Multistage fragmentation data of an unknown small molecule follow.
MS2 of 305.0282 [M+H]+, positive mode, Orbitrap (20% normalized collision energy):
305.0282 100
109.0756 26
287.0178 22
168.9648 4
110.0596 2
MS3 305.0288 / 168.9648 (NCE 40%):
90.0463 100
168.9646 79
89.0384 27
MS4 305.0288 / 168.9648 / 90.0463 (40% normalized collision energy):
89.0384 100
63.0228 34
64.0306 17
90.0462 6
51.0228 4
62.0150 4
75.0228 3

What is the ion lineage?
C14H14BrN2O+, minus C7H8N2O gives C7H6Br+, minus Br gives C7H6+
Formula	C14H13BrN2O
Smiles	Cc1cccc(NC(=O)Cc2ccc(Br)cc2)n1
